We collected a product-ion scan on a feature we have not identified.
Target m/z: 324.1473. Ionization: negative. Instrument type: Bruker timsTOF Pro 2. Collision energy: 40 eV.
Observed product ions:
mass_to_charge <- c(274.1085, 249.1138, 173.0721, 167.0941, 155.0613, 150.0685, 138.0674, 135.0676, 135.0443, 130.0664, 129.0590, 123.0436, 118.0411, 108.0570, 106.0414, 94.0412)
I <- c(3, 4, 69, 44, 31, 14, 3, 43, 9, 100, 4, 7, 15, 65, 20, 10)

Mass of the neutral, [M-H]- basis: 324.1473 + 1.0073 = 325.1546 Da
Mass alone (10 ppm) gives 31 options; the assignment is C17H19N5O2, error +2.2 ppm, RDBE 11.
The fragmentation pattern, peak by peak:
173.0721 C10H9N2O-, loss of C7H9N3O
167.0941 C7H11N4O-, loss of C10H7NO
155.0613 C10H7N2-, loss of C7H11N3O2
135.0676 C6H7N4-, loss of C11H11NO2
130.0664 C9H8N-, loss of C8H10N4O2
108.0570 C5H6N3-, loss of C12H12N2O2
106.0414 C5H4N3-, loss of C12H14N2O2
Correct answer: COC1CC(c2ncn[nH]2)N(C(=O)c2cc3ccc(C)cc3[nH]2)C1 with formula C17H19N5O2
